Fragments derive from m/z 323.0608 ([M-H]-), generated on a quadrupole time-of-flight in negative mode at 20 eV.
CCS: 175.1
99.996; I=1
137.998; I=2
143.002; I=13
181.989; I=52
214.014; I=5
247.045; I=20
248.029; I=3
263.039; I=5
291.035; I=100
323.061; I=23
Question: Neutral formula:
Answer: C15H14ClFN2O3
Question: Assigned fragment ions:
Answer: 291.035 C14H9ClFN2O2-, 263.039 C13H9ClFN2O-, 247.045 C13H9ClFN2-, 214.014 C8H7ClN2O3-, 181.989 C7H3ClN2O2-, 143.002 C5H4ClN2O-
Question: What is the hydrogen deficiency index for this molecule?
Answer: 9
Question: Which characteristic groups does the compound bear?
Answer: ester, amide, methoxy, benzene ring, aryl fluoride, aryl chloride
Question: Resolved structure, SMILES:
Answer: COC(=O)C(Cc1ccc(F)cc1)NC(=O)c1cc(Cl)c[nH]1
Question: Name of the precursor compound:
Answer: methyl 2-[(4-chloro-1H-pyrrol-2-yl)formamido]-3-(4-fluorophenyl)propanoate
